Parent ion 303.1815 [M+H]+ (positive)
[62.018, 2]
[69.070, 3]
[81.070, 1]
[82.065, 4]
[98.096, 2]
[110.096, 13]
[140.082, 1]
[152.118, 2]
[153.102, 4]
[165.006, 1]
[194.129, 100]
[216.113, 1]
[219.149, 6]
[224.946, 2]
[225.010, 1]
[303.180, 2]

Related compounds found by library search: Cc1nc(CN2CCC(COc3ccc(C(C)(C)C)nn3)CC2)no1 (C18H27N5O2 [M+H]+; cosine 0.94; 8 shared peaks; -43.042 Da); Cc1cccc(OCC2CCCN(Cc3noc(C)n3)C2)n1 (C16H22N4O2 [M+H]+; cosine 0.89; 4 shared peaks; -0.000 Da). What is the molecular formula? C16H22N4O2. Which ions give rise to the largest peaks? 219.149 C13H19N2O+; 194.129 C10H16N3O+; 110.096 C7H12N+. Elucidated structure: Cc1nc(CN2CCC(COc3ccncc3C)CC2)no1. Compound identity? 3-methyl-4-({1-[(5-methyl-1,2,4-oxadiazol-3-yl)methyl]piperidin-4-yl}methoxy)pyridine. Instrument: Orbitrap ID-X. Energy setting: NCE 20/30/60 merged.
